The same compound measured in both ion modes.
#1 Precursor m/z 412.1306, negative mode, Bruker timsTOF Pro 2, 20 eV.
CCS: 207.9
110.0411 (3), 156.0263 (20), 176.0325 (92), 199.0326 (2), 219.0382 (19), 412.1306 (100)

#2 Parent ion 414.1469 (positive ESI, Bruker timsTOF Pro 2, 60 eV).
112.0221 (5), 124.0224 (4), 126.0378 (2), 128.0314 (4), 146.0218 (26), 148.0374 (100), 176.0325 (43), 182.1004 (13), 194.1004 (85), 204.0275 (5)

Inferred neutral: 413.1379 from 412.1306 as [M-H]-; 413.1396 from 414.1469 as [M+H]+
Formula: C19H22F3N3O2S
Fragments: from the [M+H]+ precursor, 182.1004 C10H16NS+, 176.0325 C7H5F3NO+, 148.0374 C6H5F3N+, 146.0218 C6H3F3N+, 112.0221 C5H6NS+
Smiles: O=C(Cn1cccc(C(F)(F)F)c1=O)NCCc1nc(C2CCCCC2)cs1
